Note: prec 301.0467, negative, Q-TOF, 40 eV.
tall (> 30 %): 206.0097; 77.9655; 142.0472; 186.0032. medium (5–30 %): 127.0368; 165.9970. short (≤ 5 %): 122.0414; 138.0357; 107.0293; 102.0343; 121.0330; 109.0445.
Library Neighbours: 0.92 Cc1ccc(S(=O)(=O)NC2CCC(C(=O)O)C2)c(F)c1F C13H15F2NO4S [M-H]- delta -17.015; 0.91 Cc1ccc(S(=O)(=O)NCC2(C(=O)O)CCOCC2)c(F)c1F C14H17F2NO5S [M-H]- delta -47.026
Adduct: [M-H]-
Formula: C12H12F2N2O3S
Fragments: 206.0097 C7H6F2NO2S-; 186.0032 C7H5FNO2S-; 165.9970 C7H4NO2S-; 127.0368 C7H5F2-; 77.9655 NO2S-
Smiles: Cc1ccc(S(=O)(=O)NCCc2cnoc2)c(F)c1F
